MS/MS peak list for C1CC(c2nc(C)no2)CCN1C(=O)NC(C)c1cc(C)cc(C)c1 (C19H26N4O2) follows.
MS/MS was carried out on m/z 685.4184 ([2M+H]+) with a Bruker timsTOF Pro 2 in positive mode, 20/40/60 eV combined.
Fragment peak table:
+++ [> 30 %] | 211.1196	194.0932	343.2126	133.1021
++ [5–30 %] | 168.1134	212.1182
+ [≤ 5 %] | 131.0848
CCS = 266.7
